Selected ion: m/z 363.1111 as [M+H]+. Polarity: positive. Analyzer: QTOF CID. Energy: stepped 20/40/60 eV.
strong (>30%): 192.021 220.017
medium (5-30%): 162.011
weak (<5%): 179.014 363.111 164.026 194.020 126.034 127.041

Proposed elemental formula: C18H19ClN2O4
What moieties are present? carboxylic acid, amide, benzene ring, pyridine, aryl chloride
Structure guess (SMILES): C1(NC(=O)COc2ccc(Cl)c3cccnc23)CCC(C(=O)O)CC1
